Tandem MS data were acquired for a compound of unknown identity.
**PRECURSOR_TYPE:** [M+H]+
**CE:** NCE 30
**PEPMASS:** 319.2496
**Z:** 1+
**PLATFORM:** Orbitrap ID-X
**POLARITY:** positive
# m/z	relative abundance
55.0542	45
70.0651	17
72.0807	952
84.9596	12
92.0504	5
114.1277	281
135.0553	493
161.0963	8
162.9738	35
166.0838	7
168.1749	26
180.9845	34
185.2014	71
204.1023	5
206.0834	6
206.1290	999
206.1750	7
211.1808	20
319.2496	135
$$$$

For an [M+H]+ ion, the uncharged species has mass 319.2496 - 1.0073 = 318.2423 Da.
At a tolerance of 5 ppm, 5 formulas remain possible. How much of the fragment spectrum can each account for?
C18H30N4O +1.1 ppm, 96%
C15H31FN4O2 -2.5 ppm, 47%
C18H38S2 +2.6 ppm, 1%
C16H35N2O2P -4.1 ppm, 47%
C17H35ClN2O -4.6 ppm, 46%
Scoring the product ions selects C18H30N4O (mass error +1.1 ppm, RDBE 6).
Annotated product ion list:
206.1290 C11H16N3O+, loss of C7H15N
185.2014 C11H25N2+, loss of C7H6N2O
135.0553 C7H7N2O+, loss of C11H24N2
114.1277 C7H16N+, loss of C11H15N3O
72.0807 C4H10N+, loss of C14H21N3O
Substructure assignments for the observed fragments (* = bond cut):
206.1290 *C(C)(C)CNC(=O)NCc1cccnc1
185.2014 *NCC(C)(C)N1CC(C)CC(C)C1
135.0553 *C(=O)NCc1cccnc1
114.1277 *N1CC(C)CC(C)C1
Candidate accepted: CC1CC(C)CN(C(C)(C)CNC(=O)NCc2cccnc2)C1, C18H30N4O.
